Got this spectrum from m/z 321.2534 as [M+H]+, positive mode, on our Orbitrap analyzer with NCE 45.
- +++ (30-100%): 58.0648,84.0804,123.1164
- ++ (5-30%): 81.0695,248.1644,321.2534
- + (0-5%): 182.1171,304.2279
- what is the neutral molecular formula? C19H32N2O2
- Which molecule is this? 9-oxo-N-(2,2,6,6-tetramethyl-4-piperidinyl)bicyclo[3.3.1]nonane-3-carboxamide
- Inferred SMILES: CC1(C)CC(NC(=O)C2CC3CCCC(C2)C3=O)CC(C)(C)N1
